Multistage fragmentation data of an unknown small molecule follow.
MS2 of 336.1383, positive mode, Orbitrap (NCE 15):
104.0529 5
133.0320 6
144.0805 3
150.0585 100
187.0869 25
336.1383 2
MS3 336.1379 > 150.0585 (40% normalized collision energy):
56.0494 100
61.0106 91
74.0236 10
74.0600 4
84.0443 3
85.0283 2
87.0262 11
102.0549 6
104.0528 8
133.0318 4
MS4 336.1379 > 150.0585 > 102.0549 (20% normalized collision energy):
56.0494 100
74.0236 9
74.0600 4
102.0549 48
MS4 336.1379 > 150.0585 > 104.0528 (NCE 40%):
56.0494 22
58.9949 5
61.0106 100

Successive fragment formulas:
C16H22N3O3S+ -(C11H10N2O)-> C5H12NO2S+ -(CH4S)-> C4H8NO2+
C16H22N3O3S+ -(C11H10N2O)-> C5H12NO2S+ -(CH2O2)-> C4H10NS+
ADDUCT: [M+H]+
FORMULA: C16H21N3O3S
SMILES: CSCCC(NC(=O)NCCc1c[nH]c2ccccc12)C(=O)O
